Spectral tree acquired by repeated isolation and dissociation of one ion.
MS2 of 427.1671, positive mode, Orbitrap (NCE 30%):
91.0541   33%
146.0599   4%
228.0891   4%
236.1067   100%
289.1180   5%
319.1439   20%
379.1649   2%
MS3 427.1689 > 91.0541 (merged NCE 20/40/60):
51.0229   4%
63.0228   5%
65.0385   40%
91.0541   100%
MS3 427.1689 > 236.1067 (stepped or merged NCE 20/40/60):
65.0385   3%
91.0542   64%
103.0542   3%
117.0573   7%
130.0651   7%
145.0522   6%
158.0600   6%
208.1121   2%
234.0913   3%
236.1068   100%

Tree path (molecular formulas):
C23H27N2O4S+ -(C16H20N2O4S)-> C7H7+
C23H27N2O4S+ -(C7H13NO3S)-> C16H14NO+
adduct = [M+H]+
formula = C23H26N2O4S
class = Organic acids and derivatives > Carboxylic acids and derivatives > Amino acids, peptides, and analogues
smiles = COC(=O)C(CCSC)NC(=O)Cn1ccc2cc(OCc3ccccc3)ccc21
